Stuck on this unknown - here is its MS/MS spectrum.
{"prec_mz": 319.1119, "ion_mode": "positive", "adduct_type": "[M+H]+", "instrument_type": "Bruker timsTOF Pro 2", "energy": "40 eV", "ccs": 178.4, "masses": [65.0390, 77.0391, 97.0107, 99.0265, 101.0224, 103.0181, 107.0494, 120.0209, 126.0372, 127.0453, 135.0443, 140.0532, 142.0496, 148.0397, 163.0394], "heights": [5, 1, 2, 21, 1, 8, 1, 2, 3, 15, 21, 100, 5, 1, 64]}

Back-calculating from [M+H]+, 319.1119 - 1.0073 yields a neutral mass of 318.1046 Da.
Filtering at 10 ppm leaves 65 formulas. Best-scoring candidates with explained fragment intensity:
C13H19FN2O4S -1.0 ppm, 97%
C16H18N2O3S +2.5 ppm, 97%
C14H20F2N2S2 +3.2 ppm, 84%
C11H19ClN6OS +5.2 ppm, 64%
C10H19N6O2PS +5.8 ppm, 74%
Candidate C16H18N2O3S preferred (+2.5 ppm, RDBE 9); candidates such as C13H19FN2O4S achieve the same coverage only with more heteroatom kinds.
My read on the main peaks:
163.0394 C9H7O3+, loss of C7H12N2S
140.0532 C7H10NS+, loss of C9H9NO3
135.0443 C8H7O2+, loss of C8H12N2OS
127.0453 C6H9NS+, loss of C10H10NO3
126.0372 C6H8NS+, loss of C10H11NO3
103.0181 C7H3O+, loss of C9H16N2O2S
Observed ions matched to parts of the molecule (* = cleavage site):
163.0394 *C(=O)c1ccc(C(=O)OC)cc1
140.0532 *CCc1sc(C)nc1C
135.0443 *c1ccc(C(=O)OC)cc1
127.0453 *Cc1sc(C)nc1C
Taken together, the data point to methyl 4-{[2-(2,4-dimethyl-1,3-thiazol-5-yl)ethyl]carbamoyl}benzoate (C16H18N2O3S; COC(=O)c1ccc(C(=O)NCCc2sc(C)nc2C)cc1).
